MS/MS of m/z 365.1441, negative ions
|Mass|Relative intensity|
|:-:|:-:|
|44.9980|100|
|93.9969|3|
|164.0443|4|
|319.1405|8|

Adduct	[M+HCOO]-
Formula	C13H19F3N4O2
Fragments	164.0443 C5H5F3N3-
Name	1-(2,2-dimethyloxan-4-yl)-3-[1-(2,2,2-trifluoroethyl)-1H-pyrazol-3-yl]urea
Smiles	CC1(C)CC(NC(=O)Nc2ccn(CC(F)(F)F)n2)CCO1
Instrument	Orbitrap ID-X
Collision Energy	NCE 20
